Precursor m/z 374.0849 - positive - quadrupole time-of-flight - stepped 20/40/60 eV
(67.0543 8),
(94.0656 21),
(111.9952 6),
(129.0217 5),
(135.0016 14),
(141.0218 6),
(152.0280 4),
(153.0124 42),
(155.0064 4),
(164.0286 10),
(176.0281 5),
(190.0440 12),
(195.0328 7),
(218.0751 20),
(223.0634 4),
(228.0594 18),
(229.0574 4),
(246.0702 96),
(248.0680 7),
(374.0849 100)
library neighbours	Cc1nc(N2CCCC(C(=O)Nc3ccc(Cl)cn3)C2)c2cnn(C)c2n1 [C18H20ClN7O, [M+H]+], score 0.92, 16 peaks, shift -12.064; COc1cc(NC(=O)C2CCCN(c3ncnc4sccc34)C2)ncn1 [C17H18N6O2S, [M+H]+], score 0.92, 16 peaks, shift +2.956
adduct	[M+H]+
neutral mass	373.0764
formula	C17H16ClN5OS
precursor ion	C17H17ClN5OS+
smiles	O=C(Nc1ccc(Cl)cn1)C1CCCN(c2ncnc3sccc23)C1
